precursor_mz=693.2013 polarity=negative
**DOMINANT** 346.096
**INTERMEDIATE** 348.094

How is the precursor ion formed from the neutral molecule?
[2M-H]-
exact_mass_neutral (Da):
347.1037
So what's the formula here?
C17H18ClN3O3
What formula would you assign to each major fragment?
346.096 C17H17ClN3O3-
MS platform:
Bruker timsTOF Pro 2
Which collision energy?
20 eV
Collision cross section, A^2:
248.4
